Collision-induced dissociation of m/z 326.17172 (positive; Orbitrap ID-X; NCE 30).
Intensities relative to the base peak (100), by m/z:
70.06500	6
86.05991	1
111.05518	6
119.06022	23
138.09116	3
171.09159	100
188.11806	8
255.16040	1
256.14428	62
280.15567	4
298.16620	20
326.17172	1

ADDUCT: [M+H]+
FORMULA: C16H19N7O
SMILES: O=C(CCCn1cnnn1)N1CCCC1c1nc2ccccc2[nH]1
